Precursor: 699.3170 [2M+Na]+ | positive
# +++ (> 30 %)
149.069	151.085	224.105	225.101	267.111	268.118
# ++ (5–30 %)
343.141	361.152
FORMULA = C20H22N2O3
PRECURSOR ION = C40H44N4NaO6+
GROUPS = amide; benzene ring; piperidine
SMILES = NC(=O)C1CCCN(C(=O)C(Oc2ccccc2)c2ccccc2)C1
INSTRUMENT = Bruker timsTOF Pro 2
COLLISION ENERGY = 60 eV
CCS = 259.9
